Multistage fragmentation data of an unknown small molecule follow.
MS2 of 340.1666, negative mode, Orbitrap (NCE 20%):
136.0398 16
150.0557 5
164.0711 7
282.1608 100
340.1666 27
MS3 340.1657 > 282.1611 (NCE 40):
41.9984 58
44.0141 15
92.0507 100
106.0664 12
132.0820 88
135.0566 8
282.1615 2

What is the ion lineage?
C19H22N3O3- -(C2H2O2)-> C17H20N3O-
- Which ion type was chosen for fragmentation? [M-H]-
- MolecularFormula: C19H23N3O3
- Candidate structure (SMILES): Cc1cccc(OCC(=O)NCCCNC(=O)c2ccc(C)nc2)c1
